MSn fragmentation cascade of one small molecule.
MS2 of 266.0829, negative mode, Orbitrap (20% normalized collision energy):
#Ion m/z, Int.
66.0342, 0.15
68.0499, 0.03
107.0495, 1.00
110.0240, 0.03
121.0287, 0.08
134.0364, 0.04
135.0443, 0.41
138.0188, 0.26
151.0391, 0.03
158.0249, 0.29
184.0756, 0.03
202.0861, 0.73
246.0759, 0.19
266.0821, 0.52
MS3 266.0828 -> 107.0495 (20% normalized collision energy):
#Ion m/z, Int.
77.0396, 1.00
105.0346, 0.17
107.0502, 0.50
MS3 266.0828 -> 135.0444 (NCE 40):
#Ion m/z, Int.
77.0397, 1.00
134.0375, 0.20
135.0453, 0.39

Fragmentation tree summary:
C13H13FNO4- -(C6H6FNO3)-> C7H7O-
C13H13FNO4- -(C5H6FNO2)-> C8H7O2-
Which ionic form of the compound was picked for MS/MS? [M-H]-. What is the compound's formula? C13H14FNO4. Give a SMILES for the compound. O=C(O)C1CC(F)CN1C(=O)OCc1ccccc1.
